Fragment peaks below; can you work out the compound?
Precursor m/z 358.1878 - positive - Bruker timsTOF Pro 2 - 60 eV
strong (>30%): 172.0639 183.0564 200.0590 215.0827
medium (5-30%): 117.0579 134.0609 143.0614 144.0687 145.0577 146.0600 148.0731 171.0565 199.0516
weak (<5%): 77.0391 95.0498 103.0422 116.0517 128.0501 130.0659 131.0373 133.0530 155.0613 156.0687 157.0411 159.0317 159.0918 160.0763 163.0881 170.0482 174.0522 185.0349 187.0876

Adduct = [M+H]+
Precursor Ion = C18H24N5O3+
Diagnostic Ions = 77.0391 = phenyl
Formula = C18H23N5O3
Rdbe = 10
Smiles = c1ccc(-n2ncc(C(=O)N3CCN(CC(N)=O)CC3)c2C)c(OC)c1
